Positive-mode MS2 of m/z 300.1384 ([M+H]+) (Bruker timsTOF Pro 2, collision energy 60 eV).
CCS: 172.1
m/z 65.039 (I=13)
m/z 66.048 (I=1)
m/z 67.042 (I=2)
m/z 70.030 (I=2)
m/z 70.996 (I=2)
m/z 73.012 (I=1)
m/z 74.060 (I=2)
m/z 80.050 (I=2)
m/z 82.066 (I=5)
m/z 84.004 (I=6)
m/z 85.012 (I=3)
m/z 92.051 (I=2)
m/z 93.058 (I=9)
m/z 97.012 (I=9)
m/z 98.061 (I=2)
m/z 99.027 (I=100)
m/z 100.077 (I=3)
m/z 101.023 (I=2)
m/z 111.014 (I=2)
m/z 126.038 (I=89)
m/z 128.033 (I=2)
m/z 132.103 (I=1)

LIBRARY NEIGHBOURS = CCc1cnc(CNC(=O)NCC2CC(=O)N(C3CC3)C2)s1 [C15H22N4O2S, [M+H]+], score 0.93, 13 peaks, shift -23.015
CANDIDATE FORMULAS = C10H22FN3O4S (-1.3 ppm), C13H21N3O3S (+2.5 ppm), C11H23FNO5P (+4.5 ppm), C13H18FN3O4 (+10.0 ppm); 30 CHNOPSFCl formulas within 10 ppm
FORMULA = C13H21N3O3S
SMILES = CCc1cnc(CNC(=O)N2CCOC(COC)C2)s1
